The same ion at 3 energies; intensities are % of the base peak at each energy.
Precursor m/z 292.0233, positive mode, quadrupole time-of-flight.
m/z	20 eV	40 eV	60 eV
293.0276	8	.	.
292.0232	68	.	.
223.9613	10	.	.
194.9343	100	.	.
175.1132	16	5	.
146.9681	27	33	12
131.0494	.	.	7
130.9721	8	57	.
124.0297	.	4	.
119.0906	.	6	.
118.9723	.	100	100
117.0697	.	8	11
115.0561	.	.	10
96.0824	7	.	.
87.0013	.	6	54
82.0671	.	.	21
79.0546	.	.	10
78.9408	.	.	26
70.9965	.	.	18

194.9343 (C5H4ClO2S2+) is most intense at low collision energy but is overtaken by 118.9723 (C4H4ClS+) at high collision energy.
Fragmented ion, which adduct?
[M+H-H2O]+
Note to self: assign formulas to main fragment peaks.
223.9613 C6H7ClNO2S2+, 194.9343 C5H4ClO2S2+, 130.9721 C5H4ClS+, 118.9723 C4H4ClS+, 79.0546 C6H7+
Formula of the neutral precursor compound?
C11H16ClNO3S2
Tentative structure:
C1CCC(C)(O)CN1S(=O)(=O)c1cc(C)c(Cl)s1
